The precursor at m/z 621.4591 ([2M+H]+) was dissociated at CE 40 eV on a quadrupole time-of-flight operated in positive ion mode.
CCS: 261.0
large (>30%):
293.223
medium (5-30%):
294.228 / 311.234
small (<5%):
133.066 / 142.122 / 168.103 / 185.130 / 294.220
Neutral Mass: 310.2256
Formula: C17H30N2O3
Smiles: C1CCC2(CCN(C(=O)NC3CCC(O)(CC)CC3)C2)CO1
